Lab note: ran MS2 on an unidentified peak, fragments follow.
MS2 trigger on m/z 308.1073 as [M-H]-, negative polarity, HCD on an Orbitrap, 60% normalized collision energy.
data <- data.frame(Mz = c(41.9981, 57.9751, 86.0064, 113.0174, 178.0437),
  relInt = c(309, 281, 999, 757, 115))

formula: C14H19N3O3S
groups: amide; alcohol; thiazole
smiles: Cc1ncc(NC(=O)C(=O)NC2CC3CC(CO)CC32)s1
